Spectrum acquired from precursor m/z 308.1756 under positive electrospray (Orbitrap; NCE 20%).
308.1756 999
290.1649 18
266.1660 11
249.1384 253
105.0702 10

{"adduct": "[M+H]+", "candidate_formulas": "C19H21N3O (-0.5 ppm), C11H25N5O3S (+1.7 ppm), C14H21F4N3 (+3.8 ppm), C12H18FN9 (+4.6 ppm); 8 CHNOPSFCl formulas within 5 ppm", "formula": "C19H21N3O", "smiles": "CC(=O)NCCc1nc2ccccc2n1CCc1ccccc1"}
